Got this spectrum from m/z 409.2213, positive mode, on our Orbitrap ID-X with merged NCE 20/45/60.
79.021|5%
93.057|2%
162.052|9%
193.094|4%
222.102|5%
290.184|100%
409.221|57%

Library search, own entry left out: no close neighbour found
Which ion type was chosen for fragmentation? [M+Na]+
Possible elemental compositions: C21H30N4O3 (+0.7 ppm), C14H36ClN6O2P (-1.3 ppm), C11H28F2N10O3 (+1.8 ppm); 26 CHNOPSFCl formulas within 5 ppm
What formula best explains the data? C21H30N4O3
Fragment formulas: 290.184 C14H25N3NaO2+, 193.094 C8H14N2NaO2+, 162.052 C7H9NNaO2+
Compound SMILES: CN(CC1CCN(C(=O)Nc2ccccc2)CC1)C(=O)CCN1CCCC1=O
